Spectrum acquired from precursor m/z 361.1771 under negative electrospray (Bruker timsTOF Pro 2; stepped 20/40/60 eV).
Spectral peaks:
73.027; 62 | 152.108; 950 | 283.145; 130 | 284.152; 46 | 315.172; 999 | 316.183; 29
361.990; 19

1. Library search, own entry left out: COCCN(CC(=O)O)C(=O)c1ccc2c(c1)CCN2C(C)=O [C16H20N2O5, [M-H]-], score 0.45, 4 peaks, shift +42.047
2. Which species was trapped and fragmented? [M+HCOO]-
3. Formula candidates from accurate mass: C18H24N2O3 (+0.6 ppm), C12H25N6O2P (+3.9 ppm), C16H29O4P (-4.6 ppm), C12H26F2N2O5 (-6.6 ppm); 24 CHNOPSFCl formulas within 10 ppm
4. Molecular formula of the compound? C18H24N2O3
5. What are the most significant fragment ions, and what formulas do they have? 315.172 C18H23N2O3-, 283.145 C17H19N2O2-, 152.108 C9H14NO-
6. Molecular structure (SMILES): COC(=O)CC(NC(=O)CC1CC2CCC1C2)c1ccncc1
7. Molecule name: methyl 3-(2-{bicyclo[2.2.1]heptan-2-yl}acetamido)-3-(pyridin-4-yl)propanoate
